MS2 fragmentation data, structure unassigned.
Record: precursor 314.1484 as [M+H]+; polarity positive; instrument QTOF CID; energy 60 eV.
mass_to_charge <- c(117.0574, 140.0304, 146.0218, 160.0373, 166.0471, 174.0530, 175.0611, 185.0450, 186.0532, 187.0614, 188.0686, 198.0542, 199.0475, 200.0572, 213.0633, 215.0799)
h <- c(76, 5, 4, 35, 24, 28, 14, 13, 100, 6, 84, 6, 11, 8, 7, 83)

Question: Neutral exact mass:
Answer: 313.1402
Question: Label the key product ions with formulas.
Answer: 215.0799 C10H10F3N2+; 188.0686 C9H9F3N+; 186.0532 C9H7F3N+
Question: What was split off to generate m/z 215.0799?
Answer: C5H9NO
Question: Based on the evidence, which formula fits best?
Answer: C15H18F3N3O
Question: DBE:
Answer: 7
Question: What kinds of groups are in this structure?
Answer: amide, tertiary amine, pyridine, trifluoromethyl
Question: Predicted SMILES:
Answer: FC(F)(F)c1cnc2c(c1)CN(CC(=O)NCC1CC1)CC2
